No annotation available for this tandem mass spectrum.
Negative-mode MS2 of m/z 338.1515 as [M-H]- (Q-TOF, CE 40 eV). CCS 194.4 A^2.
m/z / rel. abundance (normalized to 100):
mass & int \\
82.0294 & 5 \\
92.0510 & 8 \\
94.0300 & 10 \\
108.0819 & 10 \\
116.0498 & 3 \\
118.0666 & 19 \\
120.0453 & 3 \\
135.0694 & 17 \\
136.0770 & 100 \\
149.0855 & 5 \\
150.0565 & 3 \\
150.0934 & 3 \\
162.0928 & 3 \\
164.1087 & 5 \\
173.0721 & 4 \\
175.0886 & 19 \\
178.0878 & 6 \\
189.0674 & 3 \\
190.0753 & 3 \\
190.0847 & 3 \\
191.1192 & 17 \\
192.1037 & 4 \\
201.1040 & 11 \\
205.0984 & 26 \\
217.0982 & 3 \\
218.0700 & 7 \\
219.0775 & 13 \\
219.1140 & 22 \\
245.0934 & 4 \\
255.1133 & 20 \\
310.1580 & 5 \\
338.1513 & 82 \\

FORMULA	C19H21N3O3
GROUPS	amide; lactam; benzene ring; pyridine; piperazine
SMILES	CC(C)c1cc(C(=O)N2CCN(c3ccccc3)C(=O)C2)cc(O)n1
